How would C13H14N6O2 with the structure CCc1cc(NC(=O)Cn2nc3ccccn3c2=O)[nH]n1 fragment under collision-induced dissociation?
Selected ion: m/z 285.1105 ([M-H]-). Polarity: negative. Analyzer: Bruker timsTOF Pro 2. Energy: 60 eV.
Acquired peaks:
intense [> 30 %]	121.028, 136.051 [C6H6N3O-], 110.073 [C5H8N3-]
moderate [5–30 %]	134.035 [C6H4N3O-], 91.031 [C5H3N2-], 93.046 [C5H5N2-], 95.049
faint [≤ 5 %]	80.052 [C5H6N-], 106.030, 105.033
CCS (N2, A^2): 171.5
